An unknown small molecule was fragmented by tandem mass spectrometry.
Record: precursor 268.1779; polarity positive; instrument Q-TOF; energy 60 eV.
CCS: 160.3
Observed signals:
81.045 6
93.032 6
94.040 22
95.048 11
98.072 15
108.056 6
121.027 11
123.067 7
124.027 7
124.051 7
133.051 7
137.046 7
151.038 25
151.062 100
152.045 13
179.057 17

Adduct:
[M+H]+
Determine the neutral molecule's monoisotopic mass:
267.1695
The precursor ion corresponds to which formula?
C12H22N5O2+
Formula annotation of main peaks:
179.057 C7H7N4O2+; 152.045 C6H6N3O2+; 151.062 C6H7N4O+; 151.038 C6H5N3O2+; 133.051 C6H5N4+; 123.067 C5H7N4+; 98.072 C4H8N3+; 94.040 C4H4N3+
What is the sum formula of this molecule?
C12H21N5O2
Structural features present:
methoxy, urea, pyrimidine
Structure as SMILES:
CCN(CC)C(=O)Nc1c(OC)ncnc1N(C)C
